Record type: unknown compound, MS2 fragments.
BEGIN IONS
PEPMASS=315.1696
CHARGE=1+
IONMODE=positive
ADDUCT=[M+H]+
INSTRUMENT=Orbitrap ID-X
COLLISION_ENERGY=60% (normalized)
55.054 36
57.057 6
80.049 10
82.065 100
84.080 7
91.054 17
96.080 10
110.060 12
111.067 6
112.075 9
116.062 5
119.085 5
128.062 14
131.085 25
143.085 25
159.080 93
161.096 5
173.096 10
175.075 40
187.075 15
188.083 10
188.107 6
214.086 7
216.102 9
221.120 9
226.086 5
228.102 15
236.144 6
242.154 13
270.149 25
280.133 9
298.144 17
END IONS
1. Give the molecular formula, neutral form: C18H22N2O3
2. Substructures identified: amide, tertiary amine, benzene ring, piperidine
3. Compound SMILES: Cc1ccc2c(CN3CCC(C(N)=O)CC3)cc(=O)oc2c1C
4. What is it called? 1-[(7,8-dimethyl-2-oxochromen-4-yl)methyl]piperidine-4-carboxamide
